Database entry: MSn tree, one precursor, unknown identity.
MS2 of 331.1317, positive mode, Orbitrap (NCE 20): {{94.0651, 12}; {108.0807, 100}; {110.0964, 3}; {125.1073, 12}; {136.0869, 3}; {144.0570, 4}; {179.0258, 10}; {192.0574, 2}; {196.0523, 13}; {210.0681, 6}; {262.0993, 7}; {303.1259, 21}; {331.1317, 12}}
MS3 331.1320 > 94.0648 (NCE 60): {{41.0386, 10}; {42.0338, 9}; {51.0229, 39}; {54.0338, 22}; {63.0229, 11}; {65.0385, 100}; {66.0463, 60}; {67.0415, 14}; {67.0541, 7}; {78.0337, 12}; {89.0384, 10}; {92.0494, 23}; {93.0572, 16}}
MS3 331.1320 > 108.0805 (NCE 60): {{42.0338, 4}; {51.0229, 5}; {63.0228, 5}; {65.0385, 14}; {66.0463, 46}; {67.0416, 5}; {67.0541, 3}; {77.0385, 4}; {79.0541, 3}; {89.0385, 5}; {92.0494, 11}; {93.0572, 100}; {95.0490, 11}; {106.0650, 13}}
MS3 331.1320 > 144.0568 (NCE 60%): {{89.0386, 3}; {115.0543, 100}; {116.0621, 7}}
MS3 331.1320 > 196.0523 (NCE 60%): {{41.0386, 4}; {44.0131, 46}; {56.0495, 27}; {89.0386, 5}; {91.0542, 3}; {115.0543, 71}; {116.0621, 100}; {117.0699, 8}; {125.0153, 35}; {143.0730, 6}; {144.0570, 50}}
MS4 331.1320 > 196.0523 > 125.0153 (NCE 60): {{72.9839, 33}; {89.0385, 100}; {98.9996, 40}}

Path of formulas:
C17H20ClN4O+ -(C11H12ClN3O)-> C6H8N+
C17H20ClN4O+ -(C10H10ClN3O)-> C7H10N+
C17H20ClN4O+ -(C7H9N3)-> C10H11ClNO+ -(C3H5NO)-> C7H6Cl+
1. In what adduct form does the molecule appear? [M+H]+
2. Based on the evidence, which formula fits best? C17H19ClN4O
3. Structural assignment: Cn1nnc2c1CCC(NC(=O)C1CC1c1ccc(Cl)cc1)C2
